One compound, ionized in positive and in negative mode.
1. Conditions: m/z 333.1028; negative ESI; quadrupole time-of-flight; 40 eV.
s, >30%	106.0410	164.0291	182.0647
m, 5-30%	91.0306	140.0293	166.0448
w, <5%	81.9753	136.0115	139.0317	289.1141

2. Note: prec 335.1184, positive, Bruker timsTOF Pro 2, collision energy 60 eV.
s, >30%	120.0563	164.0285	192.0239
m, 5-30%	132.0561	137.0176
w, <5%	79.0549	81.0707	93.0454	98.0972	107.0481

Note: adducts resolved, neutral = 334.1101 from 333.1028 as [M-H]-; 334.1111 from 335.1184 as [M+H]+.
Formula	C15H18N4O3S
Fragments	from the [M-H]- precursor, 289.1141 C14H17N4OS-, 166.0448 C7H8N3S-, 164.0291 C7H6N3S-, 81.9753 C3NS-
Smiles	Cn1cc(-c2nc(C(=O)NC3(C(=O)O)CCCCC3)cs2)cn1
